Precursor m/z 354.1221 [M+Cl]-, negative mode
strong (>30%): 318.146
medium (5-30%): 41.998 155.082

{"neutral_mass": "319.1532", "candidate_formulas": "C16H21N3O4 (-1.6 ppm), C8H23ClFN7O3 (-2.5 ppm), C15H24F2NO2P (+4.5 ppm); 16 CHNOPSFCl formulas within 5 ppm", "formula": "C16H21N3O4", "smiles": "CCC(CC)C(=O)Nc1nonc1-c1ccc(OC)c(OC)c1", "instrument": "Orbitrap ID-X", "collision_energy": "20% (normalized)"}
